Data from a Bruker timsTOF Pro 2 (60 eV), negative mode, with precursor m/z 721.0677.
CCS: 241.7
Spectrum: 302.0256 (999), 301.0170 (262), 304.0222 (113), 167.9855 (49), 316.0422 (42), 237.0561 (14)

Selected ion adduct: [2M-H]-
What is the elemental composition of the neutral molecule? C14H16ClNO6S
For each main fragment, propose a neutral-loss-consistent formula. 316.0422 C13H15ClNO4S-; 302.0256 C12H13ClNO4S-; 167.9855 C7H3ClNO2-
Moieties: carboxylic acid; amide; sulfone; benzene ring; aryl chloride
Resolved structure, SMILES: O=C(O)COc1ccc(NC(=O)CC2CCS(=O)(=O)C2)cc1Cl
Can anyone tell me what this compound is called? 2-{2-chloro-4-[2-(1,1-dioxo-1lambda6-thiolan-3-yl)acetamido]phenoxy}acetic acid
